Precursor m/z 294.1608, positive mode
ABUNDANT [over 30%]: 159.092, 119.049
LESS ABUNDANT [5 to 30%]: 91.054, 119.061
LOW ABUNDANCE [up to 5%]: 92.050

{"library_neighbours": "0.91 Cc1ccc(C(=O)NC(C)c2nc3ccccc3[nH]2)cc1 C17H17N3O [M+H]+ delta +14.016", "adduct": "[M+H]+", "candidate_formulas": "C18H19N3O (+2.4 ppm), C8H20FN9S (-3.8 ppm), C15H23N3OS (-9.1 ppm); 16 CHNOPSFCl formulas within 10 ppm", "formula": "C18H19N3O", "fragments": "159.092 C10H11N2+; 119.061 C7H7N2+; 119.049 C8H7O+; 92.050 C6H6N+; 91.054 C7H7+", "rdbe": "11", "groups": "amide; benzene ring; imidazole", "name": "N-[2-(1H-1,3-benzodiazol-2-yl)propan-2-yl]-2-methylbenzamide", "smiles": "Cc1ccccc1C(=O)NC(C)(C)c1nc2ccccc2[nH]1", "instrument": "Bruker timsTOF Pro 2", "collision_energy": "40 eV", "ccs": "174.3"}
